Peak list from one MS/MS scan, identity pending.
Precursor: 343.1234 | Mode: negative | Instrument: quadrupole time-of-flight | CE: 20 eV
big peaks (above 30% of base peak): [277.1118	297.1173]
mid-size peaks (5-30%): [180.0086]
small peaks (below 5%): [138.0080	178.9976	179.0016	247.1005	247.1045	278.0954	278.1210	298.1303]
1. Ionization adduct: [M+HCOO]-
2. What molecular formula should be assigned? C15H20ClFN2O
3. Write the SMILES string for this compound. CC1CCCCC1NC(=O)CNc1ccc(Cl)cc1F
